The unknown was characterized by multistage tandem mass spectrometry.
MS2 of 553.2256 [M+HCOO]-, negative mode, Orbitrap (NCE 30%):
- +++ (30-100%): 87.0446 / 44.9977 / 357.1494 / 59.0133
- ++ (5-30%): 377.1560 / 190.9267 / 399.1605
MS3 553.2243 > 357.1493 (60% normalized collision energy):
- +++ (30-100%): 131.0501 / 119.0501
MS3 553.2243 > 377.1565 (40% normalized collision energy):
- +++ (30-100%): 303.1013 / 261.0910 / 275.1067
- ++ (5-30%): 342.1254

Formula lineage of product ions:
C28H35F2O9- -(C7H12O5)-> C21H23F2O4-
MolecularFormula:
C27H34F2O7
What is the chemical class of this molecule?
Lipids and lipid-like molecules > Steroids and steroid derivatives > Pregnane steroids
Structure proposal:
CCCC(=O)OC1(C(=O)COC(C)=O)CCC2C3CC(F)C4=CC(=O)C=CC4(C)C3(F)C(O)CC21C
What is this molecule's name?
difluprednate
